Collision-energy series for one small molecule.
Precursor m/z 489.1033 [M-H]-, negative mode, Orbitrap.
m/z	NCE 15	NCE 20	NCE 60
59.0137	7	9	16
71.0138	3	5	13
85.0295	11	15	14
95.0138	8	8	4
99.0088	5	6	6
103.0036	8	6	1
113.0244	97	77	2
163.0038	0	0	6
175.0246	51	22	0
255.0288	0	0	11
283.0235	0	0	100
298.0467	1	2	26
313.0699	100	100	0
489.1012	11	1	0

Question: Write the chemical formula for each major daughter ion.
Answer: 298.0467 C16H10O6-; 175.0246 C6H7O6-; 113.0244 C5H5O3-; 85.0295 C4H5O2-; 71.0138 C3H3O2-; 59.0137 C2H3O2-
Question: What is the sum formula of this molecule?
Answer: C23H22O12
Question: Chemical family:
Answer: Flavonoid glycosides
Question: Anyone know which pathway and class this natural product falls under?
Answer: Shikimates and Phenylpropanoids / Flavonoids / Flavones
Question: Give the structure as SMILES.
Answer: O(c1cc2oc(-c3ccc(OC)cc3)cc(=O)c2c(O)c1OC)C1OC(C(=O)O)C(O)C(O)C1O
Question: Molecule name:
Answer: Comanthoside B
